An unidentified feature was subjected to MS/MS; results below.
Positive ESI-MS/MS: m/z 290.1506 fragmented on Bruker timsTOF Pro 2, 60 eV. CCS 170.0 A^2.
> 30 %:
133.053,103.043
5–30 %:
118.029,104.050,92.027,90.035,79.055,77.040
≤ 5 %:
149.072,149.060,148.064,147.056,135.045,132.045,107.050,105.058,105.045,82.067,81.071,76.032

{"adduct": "[M+H]+", "neutral_mass": "289.1426", "precursor_ion": "C15H20N3O3+", "fragments": "149.072 C8H9N2O+; 107.050 C7H7O+; 92.027 C4H2N3+; 79.055 C6H7+; 77.040 C6H5+", "diagnostic_ions": "77.040 = phenyl", "formula": "C15H19N3O3", "rdbe": "8", "groups": "alcohol; methoxy; aniline nitrogen; benzene ring", "name": "[1-(2-{[5-(4-methoxyphenyl)-1,3,4-oxadiazol-2-yl]amino}ethyl)cyclopropyl]methanol", "smiles": "COc1ccc(-c2nnc(NCCC3(CO)CC3)o2)cc1"}
